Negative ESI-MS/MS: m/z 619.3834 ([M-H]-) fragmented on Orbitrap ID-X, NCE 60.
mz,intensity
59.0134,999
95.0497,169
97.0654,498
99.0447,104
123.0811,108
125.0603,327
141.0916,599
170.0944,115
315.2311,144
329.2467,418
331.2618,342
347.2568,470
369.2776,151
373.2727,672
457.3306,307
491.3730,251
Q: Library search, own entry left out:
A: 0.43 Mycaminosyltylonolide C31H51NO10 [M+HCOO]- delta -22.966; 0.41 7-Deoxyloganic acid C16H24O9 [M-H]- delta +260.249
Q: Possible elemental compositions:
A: C31H56Cl2F2N6 (-0.8 ppm), C37H50F2N4O2 (+0.8 ppm), C35H56O9 (-2.8 ppm), C38H59Cl2FO (-3.3 ppm); 135 CHNOPSFCl formulas within 5 ppm
Q: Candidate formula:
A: C35H56O9
Q: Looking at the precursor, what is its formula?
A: C35H55O9-
Q: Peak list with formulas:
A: 373.2727 C24H37O3-; 347.2568 C22H35O3-; 331.2618 C22H35O2-; 329.2467 C22H33O2-; 141.0916 C8H13O2-; 125.0603 C7H9O2-; 97.0654 C6H9O-; 59.0134 C2H3O2-
Q: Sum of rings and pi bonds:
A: 8
Q: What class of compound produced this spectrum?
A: Lipids and lipid-like molecules > Prenol lipids > Triterpenoids
Q: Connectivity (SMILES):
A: C=C(C)C(O)CCC(C)(O)C1(O)CCC2(C)C1C(OC(C)=O)CC1C3(C)CCC(OC(=O)CC(=O)O)C(C)(C)C3CCC12C
Q: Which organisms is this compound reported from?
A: Betula pendula
